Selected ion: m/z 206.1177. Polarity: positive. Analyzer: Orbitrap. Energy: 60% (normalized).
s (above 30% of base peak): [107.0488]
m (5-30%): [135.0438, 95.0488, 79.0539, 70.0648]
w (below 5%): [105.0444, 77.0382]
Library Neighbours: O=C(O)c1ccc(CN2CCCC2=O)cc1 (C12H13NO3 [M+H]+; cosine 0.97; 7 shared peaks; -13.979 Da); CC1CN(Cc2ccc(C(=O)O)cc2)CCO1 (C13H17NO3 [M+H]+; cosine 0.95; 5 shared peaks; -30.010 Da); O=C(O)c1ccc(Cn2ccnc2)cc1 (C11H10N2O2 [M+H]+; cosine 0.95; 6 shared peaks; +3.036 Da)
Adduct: [M+H]+
Candidate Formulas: C12H15NO2 (+0.7 ppm), C5H15N7S (-2.6 ppm), C9H16FNO3 (-4.9 ppm), C7H16ClN5 (+4.9 ppm)
Formula: C12H15NO2
Fragments: 135.0438 C8H7O2+; 107.0488 C7H7O+; 70.0648 C4H8N+
Neutral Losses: C4H9N (pyrrolidine) to 135.0438
Groups: carboxylic acid; tertiary amine; benzene ring; pyrrolidine
Smiles: O=C(O)c1ccc(CN2CCCC2)cc1
